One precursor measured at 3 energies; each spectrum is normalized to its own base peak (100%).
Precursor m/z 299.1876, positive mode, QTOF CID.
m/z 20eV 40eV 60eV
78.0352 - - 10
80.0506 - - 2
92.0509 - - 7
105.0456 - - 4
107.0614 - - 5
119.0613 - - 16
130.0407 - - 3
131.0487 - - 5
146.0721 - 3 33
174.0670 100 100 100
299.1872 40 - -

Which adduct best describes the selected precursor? [M+H]+
Key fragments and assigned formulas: 174.0670 C9H8N3O+; 146.0721 C8H8N3+
What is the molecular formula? C17H22N4O
Propose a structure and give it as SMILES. Cc1cc(C)n2ncc(C(=O)N3CCC4(CCC4)CC3)c2n1
Identify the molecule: 7-{5,7-dimethylpyrazolo[1,5-a]pyrimidine-3-carbonyl}-7-azaspiro[3.5]nonane
